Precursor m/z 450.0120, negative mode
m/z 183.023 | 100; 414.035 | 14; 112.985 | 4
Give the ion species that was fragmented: [M+Cl]-
Which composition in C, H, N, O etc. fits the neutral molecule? C16H18ClN3O4S2
What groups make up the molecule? aniline nitrogen; sulfonamide; benzene ring; aryl chloride
Compound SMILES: CN1c2ccccc2N(CCNS(=O)(=O)Cc2ccc(Cl)cc2)S1(=O)=O
Instrument: Orbitrap ID-X
Energy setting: 20% (normalized)
